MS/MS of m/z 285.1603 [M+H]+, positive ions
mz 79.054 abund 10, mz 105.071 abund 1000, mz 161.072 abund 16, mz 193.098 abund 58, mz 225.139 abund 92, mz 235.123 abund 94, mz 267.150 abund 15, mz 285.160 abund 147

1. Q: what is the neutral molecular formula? C17H20N2O2
2. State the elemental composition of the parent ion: C17H21N2O2+
3. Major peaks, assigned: 235.123 C16H15N2+, 225.139 C15H17N2+, 193.098 C10H13N2O2+, 105.071 C8H9+
4. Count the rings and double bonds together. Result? 9
5. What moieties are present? amide, methoxy, aniline nitrogen, benzene ring
6. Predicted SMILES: c1cccc(C)c1CNc1ccccc1NC(=O)COC
7. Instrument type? Bruker timsTOF Pro 2
8. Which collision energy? 20 eV
9. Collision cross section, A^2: 164.8
